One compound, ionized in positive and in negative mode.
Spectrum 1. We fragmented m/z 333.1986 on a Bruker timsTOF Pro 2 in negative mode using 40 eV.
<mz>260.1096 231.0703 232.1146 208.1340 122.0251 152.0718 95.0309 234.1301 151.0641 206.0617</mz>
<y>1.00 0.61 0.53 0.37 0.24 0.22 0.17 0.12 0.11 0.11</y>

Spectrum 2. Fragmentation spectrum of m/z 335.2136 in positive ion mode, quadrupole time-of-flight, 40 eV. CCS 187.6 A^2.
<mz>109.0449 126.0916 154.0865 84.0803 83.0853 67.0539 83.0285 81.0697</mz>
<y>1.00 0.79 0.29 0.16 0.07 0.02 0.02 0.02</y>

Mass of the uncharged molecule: 334.2059 from 333.1986 as [M-H]-, 334.2063 from 335.2136 as [M+H]+.
FORMULA	C19H27FN2O2
FRAGMENTS	from the [M+H]+ precursor, 154.0865 C8H12NO2+, 126.0916 C7H12NO+, 109.0449 C7H6F+, 84.0803 C5H10N+, 83.0853 C6H11+
SMILES	CC(C)(C)NC(=O)CC1(C(=O)NCc2ccc(F)cc2)CCCC1
NAME	1-[(tert-butylcarbamoyl)methyl]-N-[(4-fluorophenyl)methyl]cyclopentane-1-carboxamide
